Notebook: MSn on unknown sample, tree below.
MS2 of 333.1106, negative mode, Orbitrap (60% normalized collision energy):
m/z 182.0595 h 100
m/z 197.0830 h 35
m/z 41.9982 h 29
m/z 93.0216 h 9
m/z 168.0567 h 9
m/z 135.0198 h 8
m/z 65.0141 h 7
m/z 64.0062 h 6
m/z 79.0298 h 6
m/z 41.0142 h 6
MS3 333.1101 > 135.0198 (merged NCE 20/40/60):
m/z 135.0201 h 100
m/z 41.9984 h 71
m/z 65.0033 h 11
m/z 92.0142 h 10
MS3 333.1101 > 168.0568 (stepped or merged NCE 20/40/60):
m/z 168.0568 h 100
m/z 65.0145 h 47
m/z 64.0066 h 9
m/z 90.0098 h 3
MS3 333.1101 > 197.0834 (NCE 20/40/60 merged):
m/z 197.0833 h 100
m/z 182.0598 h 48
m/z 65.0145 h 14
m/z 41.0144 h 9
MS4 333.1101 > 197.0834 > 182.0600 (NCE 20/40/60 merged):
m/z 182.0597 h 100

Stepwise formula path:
C17H13N6O2- -(C11H10N4)-> C6H3N2O2-
C17H13N6O2- -(C7H7N3O2)-> C10H6N3-
C17H13N6O2- -(C6H4N2O2)-> C11H9N4- -(CH3)-> C10H6N4-
adduct	[M-H]-
formula	C17H14N6O2
smiles	c12n[nH]c(NC(=O)c3cncc(O)c3)c1c(-c1ccccc1)nn2C
